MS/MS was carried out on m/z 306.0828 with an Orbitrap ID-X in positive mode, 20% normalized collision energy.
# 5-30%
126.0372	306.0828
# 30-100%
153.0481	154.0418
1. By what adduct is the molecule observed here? [M+H]+
2. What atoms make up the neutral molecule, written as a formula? C15H16ClN3S
3. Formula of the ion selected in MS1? C15H17ClN3S+
4. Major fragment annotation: 154.0418 C8H9ClN+, 153.0481 C7H9N2S+, 126.0372 C6H8NS+
5. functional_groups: benzene ring; thiazole; aryl chloride
6. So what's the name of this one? 4,5,6,7-tetrahydro-1,3-benzothiazol-2(3H)-one [1-(4-chlorophenyl)ethylidene]hydrazone
7. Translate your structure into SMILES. CC(=NNc1nc2c(s1)CCCC2)c1ccc(Cl)cc1
